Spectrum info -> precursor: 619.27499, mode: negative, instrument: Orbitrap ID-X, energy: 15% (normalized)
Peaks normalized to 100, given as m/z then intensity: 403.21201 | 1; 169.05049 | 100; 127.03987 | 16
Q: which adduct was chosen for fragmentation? [M+HCOO]-. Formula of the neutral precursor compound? C31H42O10. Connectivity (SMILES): CC(=O)OC1CC(C)OC2OC3CC4CCC5C(CCC6(C)C(C7=CC(=O)OC7)CCC56O)C4(C=O)CC3OC12O. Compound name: Asclepin. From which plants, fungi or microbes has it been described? Asclepias curassavica, Asclepias vestita.
